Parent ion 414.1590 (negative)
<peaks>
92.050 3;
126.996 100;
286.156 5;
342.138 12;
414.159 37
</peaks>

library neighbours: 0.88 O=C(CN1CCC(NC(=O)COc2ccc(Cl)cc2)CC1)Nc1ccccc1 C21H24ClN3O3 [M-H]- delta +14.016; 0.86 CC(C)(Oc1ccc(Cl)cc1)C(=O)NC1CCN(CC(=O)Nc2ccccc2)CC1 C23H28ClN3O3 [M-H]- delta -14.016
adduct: [M-H]-
formula: C22H26ClN3O3
fragments: 342.138 C19H21ClN3O-; 286.156 C16H20N3O2-; 126.996 C6H4ClO-
smiles: CC(Oc1ccccc1Cl)C(=O)NC1CCN(CC(=O)Nc2ccccc2)CC1
instrument: Bruker timsTOF Pro 2
collision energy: stepped 20/40/60 eV
ccs: 198.6
